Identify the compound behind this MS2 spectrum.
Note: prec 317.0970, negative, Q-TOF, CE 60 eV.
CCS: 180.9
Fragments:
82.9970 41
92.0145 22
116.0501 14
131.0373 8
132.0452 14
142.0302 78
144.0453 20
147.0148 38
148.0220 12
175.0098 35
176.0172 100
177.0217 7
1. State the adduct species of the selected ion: [M-H]-
2. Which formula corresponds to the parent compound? C16H18N2O3S
3. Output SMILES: O=C(NCC1CCCOC1)c1ccc(-c2cccs2)[nH]c1=O
